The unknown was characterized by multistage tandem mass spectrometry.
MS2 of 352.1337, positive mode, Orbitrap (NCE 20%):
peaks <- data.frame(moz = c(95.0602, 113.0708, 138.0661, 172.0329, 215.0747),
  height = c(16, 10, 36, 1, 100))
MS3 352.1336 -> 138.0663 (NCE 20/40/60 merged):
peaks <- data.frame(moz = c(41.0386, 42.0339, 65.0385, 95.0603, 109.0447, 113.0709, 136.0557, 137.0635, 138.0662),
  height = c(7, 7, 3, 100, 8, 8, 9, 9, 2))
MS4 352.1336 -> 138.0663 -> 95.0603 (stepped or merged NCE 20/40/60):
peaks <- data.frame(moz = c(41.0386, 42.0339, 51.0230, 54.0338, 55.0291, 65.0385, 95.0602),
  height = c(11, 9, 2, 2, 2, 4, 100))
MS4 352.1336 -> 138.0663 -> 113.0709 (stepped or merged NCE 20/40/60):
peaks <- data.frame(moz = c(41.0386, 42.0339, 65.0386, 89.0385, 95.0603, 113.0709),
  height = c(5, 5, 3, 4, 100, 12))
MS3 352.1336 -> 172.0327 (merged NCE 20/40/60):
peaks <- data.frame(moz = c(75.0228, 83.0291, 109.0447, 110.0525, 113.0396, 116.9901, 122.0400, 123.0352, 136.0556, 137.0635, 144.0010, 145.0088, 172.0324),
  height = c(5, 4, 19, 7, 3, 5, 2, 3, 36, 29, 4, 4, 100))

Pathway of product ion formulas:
C16H20ClFN5O+ -(C10H12ClFN2)-> C6H8N3O+ -(CHNO)-> C5H7N2+
C16H20ClFN5O+ -(C8H12N4O)-> C8H8ClFN+
Q: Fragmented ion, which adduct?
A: [M+H]+
Q: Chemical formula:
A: C16H19ClFN5O
Q: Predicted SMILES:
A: Cc1cc(CNC(=O)N2CCN(c3ccc(F)cc3Cl)CC2)n[nH]1
Q: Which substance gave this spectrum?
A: 4-(2-chloro-4-fluorophenyl)-N-[(3-methyl-1H-pyrazol-5-yl)methyl]piperazine-1-carboxamide
